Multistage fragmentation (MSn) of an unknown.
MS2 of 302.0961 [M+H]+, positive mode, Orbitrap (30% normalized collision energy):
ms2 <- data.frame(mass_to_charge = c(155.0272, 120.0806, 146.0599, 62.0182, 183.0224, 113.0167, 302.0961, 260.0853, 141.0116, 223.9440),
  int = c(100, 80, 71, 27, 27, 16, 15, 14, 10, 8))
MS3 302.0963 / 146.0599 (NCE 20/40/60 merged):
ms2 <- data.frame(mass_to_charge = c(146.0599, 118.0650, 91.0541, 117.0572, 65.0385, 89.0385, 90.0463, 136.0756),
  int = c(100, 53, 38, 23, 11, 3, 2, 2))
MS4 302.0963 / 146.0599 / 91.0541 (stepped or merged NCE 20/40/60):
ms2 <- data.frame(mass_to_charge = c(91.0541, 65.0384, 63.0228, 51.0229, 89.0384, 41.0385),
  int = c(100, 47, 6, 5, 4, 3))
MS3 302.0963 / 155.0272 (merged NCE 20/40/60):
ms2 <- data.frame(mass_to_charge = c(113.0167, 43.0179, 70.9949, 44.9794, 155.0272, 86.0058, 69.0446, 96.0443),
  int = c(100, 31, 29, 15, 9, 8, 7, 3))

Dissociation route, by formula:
C15H16N3O2S+, minus C6H8N2OS gives C9H8NO+, minus C2HNO gives C7H7+
C15H16N3O2S+, minus C9H9NO gives C6H7N2OS+
{"formula": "C15H15N3O2S", "smiles": "CC(=O)Nc1nc(CC(=O)N2CCc3ccccc32)cs1"}
